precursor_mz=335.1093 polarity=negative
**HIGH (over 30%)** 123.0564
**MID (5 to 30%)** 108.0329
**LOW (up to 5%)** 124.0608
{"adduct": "[M+Cl]-", "neutral_mass": "300.1398", "candidate_formulas": "C13H18F2N4O2 (+0.4 ppm), C9H25N4O3PS (+4.7 ppm), C15H25ClN2S (-9.3 ppm), C11H26ClN2O3P (+9.8 ppm); 32 CHNOPSFCl formulas within 10 ppm", "formula": "C13H18F2N4O2", "precursor_ion": "C13H18ClF2N4O2-", "smiles": "COc1cc(NC(=O)NC2CCN(CC(F)F)C2)ccn1", "instrument": "Bruker timsTOF Pro 2", "collision_energy": "40 eV", "ccs": "247.9"}
